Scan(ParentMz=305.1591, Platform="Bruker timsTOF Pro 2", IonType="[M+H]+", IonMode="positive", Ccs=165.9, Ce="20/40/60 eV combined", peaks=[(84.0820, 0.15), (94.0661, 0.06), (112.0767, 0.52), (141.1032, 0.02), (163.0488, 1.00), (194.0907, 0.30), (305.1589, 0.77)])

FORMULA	C13H19F3N4O
SMILES	CN(Cc1cn(C)nc1C(F)(F)F)C(=O)C1CCNCC1
NAME	N-methyl-N-{[1-methyl-3-(trifluoromethyl)-1H-pyrazol-4-yl]methyl}piperidine-4-carboxamide
